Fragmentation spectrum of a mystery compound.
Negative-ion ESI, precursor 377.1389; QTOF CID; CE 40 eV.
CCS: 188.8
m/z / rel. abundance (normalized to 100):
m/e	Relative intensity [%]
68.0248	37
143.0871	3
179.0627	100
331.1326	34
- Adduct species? [M+HCOO]-
- Fragmentation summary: 331.1326 C17H20ClN4O-; 179.0627 C11H12Cl-; 68.0248 C2H2N3-
- Formula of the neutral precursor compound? C17H21ClN4O
- What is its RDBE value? 9
- Translate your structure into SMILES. O=C(CCn1cncn1)NCC1(c2cccc(Cl)c2)CCCC1
